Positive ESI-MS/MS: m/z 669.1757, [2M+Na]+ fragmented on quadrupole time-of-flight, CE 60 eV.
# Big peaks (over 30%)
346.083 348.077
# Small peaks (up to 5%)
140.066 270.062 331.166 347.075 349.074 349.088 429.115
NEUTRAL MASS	323.0924
PRECURSOR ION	C32H36Cl2N2NaO8+
FORMULA	C16H18ClNO4
RDBE	8
GROUPS	amide; alcohol; benzene ring; piperidine; furan; aryl chloride
SMILES	Cc1c(Cl)ccc2c(CC(=O)N3CC(O)CC(O)C3)coc12
NAME	2-(6-chloro-7-methyl-1-benzofuran-3-yl)-1-[(3R,5S)-3,5-dihydroxypiperidin-1-yl]ethan-1-one
